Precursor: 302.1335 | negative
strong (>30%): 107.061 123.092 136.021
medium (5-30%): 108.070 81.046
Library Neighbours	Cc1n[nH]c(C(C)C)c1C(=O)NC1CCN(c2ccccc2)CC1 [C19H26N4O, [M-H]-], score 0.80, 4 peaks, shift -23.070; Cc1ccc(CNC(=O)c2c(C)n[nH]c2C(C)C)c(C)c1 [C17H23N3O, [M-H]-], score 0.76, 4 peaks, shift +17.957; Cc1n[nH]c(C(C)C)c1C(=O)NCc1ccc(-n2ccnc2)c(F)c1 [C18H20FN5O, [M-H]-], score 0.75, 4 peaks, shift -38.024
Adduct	[M-H]-
Formula	C16H21N3OS
Fragments	136.021 C7H6NS-, 123.092 C7H11N2-, 107.061 C6H7N2-
Groups	amide; thioether; benzene ring; pyrazole
Smiles	CSc1ccc(CNC(=O)c2c(C)n[nH]c2C(C)C)cc1
Instrument	Bruker timsTOF Pro 2
Collision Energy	60 eV
Ccs	184.3
